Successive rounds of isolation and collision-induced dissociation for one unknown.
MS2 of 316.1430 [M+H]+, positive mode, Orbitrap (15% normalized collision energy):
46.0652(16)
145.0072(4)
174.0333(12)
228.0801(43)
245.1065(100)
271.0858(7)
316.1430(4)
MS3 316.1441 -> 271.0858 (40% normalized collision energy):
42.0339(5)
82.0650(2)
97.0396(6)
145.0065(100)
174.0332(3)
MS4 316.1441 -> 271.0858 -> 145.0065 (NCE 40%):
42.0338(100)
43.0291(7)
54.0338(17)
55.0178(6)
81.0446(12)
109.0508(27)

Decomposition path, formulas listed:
C12H22N5O3S+ -(C2H7N)-> C10H15N4O3S+ -(C6H10N2O)-> C4H5N2O2S+
{"formula": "C12H21N5O3S", "smiles": "CCNC(=O)NC1CCN(S(=O)(=O)c2cnn(C)c2)CC1", "name": "3-ethyl-1-{1-[(1-methyl-1H-pyrazol-4-yl)sulfonyl]piperidin-4-yl}urea"}
